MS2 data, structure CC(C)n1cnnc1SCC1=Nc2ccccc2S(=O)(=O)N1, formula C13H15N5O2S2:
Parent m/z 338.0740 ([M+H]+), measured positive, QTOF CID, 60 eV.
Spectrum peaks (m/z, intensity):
Product m/z	Abundance	Annotation
70.041	19	C2H4N3+
80.050	12
92.050	100
108.045	34
114.013	9	C3H4N3S+
119.061	60	C7H7N2+
135.056	19
138.002	17	C6H4NOS+
156.012	12	C6H6NO2S+
165.013	9	C7H5N2OS+
183.023	19	C7H7N2O2S+
226.995	10	C8H7N2O2S2+
Ion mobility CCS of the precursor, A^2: 171.7
